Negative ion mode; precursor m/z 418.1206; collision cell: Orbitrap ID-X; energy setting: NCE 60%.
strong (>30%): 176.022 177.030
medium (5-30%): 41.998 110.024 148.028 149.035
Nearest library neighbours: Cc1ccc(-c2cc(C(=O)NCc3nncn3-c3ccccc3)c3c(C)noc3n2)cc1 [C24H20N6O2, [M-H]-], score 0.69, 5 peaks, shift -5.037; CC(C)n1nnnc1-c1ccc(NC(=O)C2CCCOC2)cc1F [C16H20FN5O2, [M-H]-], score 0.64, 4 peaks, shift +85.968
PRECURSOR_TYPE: [M-H]-
So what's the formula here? C20H19F2N3O5
Write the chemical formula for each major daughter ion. 177.030 C8H5N2O3-, 176.022 C8H4N2O3-, 110.024 C5H4NO2-
Substructures: amide; lactam; benzene ring; pyridine; aryl fluoride
Chemical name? Dolutegravir
Structure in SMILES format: CC1CCOC2Cn3cc(C(=O)NCc4ccc(F)cc4F)c(=O)c(O)c3C(=O)N12
